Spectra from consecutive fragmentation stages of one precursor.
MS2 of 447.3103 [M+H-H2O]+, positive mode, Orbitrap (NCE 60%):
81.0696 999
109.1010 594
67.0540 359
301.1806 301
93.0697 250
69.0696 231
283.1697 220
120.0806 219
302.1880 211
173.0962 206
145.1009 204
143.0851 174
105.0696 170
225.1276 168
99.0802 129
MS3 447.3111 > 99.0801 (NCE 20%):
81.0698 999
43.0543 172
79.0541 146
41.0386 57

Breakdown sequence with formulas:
C27H43O5+ -(C21H32O4)-> C6H11O+
Question: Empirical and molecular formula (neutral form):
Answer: C27H44O6
Question: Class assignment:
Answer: Steroids and steroid derivatives / Bile acids, alcohols and derivatives
Question: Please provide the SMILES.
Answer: CC(C(O)CCC(C)(C)O)C1CCC2(O)C3=CC(=O)C4CC(O)C(O)CC4(C)C3CCC12C
